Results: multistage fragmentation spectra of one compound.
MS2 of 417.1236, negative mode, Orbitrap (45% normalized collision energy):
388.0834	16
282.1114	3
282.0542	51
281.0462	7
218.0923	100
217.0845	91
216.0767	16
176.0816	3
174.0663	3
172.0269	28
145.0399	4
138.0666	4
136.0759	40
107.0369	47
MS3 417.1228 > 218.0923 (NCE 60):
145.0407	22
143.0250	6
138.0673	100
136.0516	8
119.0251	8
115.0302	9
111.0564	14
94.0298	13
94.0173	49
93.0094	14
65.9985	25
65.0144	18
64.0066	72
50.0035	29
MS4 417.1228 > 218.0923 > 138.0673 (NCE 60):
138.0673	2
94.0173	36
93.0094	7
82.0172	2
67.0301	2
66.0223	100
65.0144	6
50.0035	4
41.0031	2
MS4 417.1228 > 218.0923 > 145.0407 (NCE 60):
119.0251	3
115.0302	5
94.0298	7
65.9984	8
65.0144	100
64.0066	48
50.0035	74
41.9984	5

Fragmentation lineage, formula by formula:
C19H21N4O5S- -(C8H9NO3S)-> C11H12N3O2- -(C5H4O)-> C6H8N3O-
C19H21N4O5S- -(C8H9NO3S)-> C11H12N3O2- -(C3H7NO)-> C8H5N2O-
Q: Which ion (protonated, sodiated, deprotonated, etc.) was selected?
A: [M-H]-
Q: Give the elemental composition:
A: C19H22N4O5S
Q: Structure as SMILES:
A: c1(OCC)ccc(NS(=O)(=O)c2cc(-c3[nH]ncc3C(=O)N(C)C)oc2C)cc1
Q: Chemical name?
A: 5-{4-[(4-ETHOXYPHENYL)SULFAMOYL]-5-METHYLFURAN-2-YL}-N,N-DIMETHYL-1H-PYRAZOLE-4-CARBOXAMIDE
